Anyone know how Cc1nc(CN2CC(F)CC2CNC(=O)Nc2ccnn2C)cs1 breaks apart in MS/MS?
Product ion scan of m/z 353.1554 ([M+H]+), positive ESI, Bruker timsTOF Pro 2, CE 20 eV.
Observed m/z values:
353.156, 17; 256.093, 7; 230.113, 100; 213.086, 40; 124.051, 22
112.022, 3
Collision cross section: 181.7
